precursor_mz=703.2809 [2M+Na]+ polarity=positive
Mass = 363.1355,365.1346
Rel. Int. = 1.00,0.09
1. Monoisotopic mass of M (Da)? 340.1457
2. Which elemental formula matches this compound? C16H24N2O4S
3. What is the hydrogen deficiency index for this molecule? 6
4. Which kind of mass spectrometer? Bruker timsTOF Pro 2
5. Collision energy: 20 eV
6. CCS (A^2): 255.1
